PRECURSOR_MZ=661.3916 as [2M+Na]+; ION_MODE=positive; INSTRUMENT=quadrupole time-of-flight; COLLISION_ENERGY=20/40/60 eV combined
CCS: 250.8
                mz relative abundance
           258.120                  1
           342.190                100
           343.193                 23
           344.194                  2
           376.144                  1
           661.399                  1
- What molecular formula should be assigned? C16H25N5O2
